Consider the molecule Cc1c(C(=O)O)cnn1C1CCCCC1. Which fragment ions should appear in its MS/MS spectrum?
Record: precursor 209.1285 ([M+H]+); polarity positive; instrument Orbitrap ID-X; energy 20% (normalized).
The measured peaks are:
Product m/z = 55.0540,83.0852,127.0500,209.1288
Intensity = 8,30,100,31
